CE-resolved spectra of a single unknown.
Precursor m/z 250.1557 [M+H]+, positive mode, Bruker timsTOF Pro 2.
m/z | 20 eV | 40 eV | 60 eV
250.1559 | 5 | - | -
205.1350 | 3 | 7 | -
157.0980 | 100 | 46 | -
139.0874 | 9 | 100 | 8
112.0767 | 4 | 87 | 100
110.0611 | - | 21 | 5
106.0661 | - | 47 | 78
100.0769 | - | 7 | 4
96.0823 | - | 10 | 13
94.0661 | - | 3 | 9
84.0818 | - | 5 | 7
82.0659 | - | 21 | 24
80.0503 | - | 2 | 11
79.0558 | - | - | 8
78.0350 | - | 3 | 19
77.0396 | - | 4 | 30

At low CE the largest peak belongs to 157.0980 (C7H13N2O2+); by high CE, 112.0767 (C6H10NO+) is largest.
formula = C13H19N3O2
smiles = NC(=O)C1(O)CCCN(CCc2ccncc2)C1
